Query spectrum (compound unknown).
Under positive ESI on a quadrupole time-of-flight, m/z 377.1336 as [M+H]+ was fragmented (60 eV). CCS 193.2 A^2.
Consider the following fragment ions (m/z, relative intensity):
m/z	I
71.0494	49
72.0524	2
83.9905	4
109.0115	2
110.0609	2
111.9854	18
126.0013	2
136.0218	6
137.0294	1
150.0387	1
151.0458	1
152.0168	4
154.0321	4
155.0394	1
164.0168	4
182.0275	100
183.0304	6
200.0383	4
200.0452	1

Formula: C19H21FN2O3S
Smiles: O=C(c1csc(C2CCCO2)n1)N1CCC(Oc2ccc(F)cc2)CC1
